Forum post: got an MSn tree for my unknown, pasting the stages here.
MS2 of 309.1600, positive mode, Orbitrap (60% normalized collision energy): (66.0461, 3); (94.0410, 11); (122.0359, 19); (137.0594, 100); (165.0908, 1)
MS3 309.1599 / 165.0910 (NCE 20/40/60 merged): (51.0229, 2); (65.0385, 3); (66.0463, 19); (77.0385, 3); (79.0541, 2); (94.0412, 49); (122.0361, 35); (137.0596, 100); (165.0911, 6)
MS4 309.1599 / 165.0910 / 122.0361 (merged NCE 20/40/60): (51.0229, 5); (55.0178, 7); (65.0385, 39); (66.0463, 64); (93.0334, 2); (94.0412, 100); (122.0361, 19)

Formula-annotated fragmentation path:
C19H21N2O2+, minus C9H8N2 gives C10H13O2+, minus C3H7 gives C7H6O2+
1. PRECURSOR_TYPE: [M+H]+
2. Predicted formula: C19H20N2O2
3. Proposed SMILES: CCOc1ccc(CNc2cccc3cccnc23)cc1OC
4. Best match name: N-[(4-ethoxy-3-methoxyphenyl)methyl]quinolin-8-amine
